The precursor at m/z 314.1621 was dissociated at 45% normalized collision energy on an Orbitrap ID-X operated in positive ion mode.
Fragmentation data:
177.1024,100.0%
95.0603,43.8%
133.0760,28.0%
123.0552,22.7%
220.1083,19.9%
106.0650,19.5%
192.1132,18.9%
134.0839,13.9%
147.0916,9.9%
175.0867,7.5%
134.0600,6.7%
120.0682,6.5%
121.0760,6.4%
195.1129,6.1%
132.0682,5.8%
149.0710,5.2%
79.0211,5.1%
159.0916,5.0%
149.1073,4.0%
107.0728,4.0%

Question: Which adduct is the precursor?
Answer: [M+H]+
Question: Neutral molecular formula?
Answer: C16H19N5O2
Question: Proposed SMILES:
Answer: c1(CNC(=O)c2cnnc(C)c2)cccc(N2CCOCC2)n1
